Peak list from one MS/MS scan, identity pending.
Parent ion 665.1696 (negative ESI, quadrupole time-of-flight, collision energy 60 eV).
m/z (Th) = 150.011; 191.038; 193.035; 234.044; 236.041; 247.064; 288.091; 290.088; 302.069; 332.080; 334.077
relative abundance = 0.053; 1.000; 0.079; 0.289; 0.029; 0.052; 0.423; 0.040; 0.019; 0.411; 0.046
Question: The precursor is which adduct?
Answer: [2M-H]-
Question: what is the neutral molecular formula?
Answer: C16H16ClN3O3
Question: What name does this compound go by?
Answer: 1-[1-(4-chlorophenyl)-3-methyl-1H-pyrazole-4-carbonyl]pyrrolidine-3-carboxylic acid
Question: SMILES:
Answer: Cc1nn(-c2ccc(Cl)cc2)cc1C(=O)N1CCC(C(=O)O)C1
